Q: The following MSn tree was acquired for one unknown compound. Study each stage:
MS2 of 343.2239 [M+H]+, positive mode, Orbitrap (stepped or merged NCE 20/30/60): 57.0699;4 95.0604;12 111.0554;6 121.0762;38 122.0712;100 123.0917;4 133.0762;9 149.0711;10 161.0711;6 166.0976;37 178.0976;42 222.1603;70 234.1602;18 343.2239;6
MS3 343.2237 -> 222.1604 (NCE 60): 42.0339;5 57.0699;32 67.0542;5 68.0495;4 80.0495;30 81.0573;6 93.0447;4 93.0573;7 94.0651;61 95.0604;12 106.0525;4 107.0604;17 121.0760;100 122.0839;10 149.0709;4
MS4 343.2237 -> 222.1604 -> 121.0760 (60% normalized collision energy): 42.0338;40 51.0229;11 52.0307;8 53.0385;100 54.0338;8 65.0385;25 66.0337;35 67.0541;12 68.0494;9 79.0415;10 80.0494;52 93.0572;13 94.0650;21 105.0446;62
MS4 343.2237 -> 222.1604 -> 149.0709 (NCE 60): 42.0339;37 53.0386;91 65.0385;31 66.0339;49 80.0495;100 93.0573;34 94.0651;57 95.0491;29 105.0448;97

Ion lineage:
C18H27N6O+ -(C6H7N3)-> C12H20N3O+ -(C5H11NO)-> C7H9N2+
C18H27N6O+ -(C6H7N3)-> C12H20N3O+ -(C4H11N)-> C8H9N2O+
Formula: C18H26N6O
Smiles: Cc1cnc(NCC2CC(=O)N(C(C)(C)C)C2c2cnn(C)c2)nc1
